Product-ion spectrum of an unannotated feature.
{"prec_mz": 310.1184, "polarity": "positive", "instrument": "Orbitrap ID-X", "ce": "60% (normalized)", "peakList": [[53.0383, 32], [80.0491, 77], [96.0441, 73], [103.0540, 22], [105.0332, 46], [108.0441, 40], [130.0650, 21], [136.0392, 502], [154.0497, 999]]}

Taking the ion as [M+H]+, the neutral mass is 310.1184 - 1.0073 = 309.1111 Da.
Within 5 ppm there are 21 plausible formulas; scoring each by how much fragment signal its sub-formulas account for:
C17H15N3O3 -0.7 ppm, 100%
C8H17FN7O3P -1.1 ppm, 100%
C9H19N5O5S +1.4 ppm, 67%
C12H18F3N3OS -3.7 ppm, 71%
C14H16FN3O4 -4.4 ppm, 100%
Result: C17H15N3O3 (-0.7 ppm, RDBE 12). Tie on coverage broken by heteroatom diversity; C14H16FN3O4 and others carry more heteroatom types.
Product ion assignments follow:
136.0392 C7H6NO2+, loss of C10H10N2O
108.0441 C6H6NO+, loss of C11H10N2O2
96.0441 C5H6NO+, loss of C12H10N2O2
80.0491 C5H6N+, loss of C12H10N2O3
Proposed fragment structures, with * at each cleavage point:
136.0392 *C(=O)c1cccn(C)c1=O
108.0441 *c1cccn(C)c1=O
96.0441 *c1cccn(*)c1=O
The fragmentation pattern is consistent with Cn1cccc(C(=O)NCc2cc(-c3ccccc3)on2)c1=O, formula C17H15N3O3.
